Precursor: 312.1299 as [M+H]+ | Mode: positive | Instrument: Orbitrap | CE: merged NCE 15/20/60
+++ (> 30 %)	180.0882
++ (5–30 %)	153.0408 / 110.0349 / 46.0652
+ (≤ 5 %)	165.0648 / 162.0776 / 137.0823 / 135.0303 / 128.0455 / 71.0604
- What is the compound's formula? C12H17N5O5
- Suggested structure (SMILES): CN(C)c1nc(=O)c2ncn(C3OC(CO)C(O)C3O)c2[nH]1
- Best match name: N,N-Dimethylguanosine
- Organisms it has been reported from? Lactobacillus acidophilus
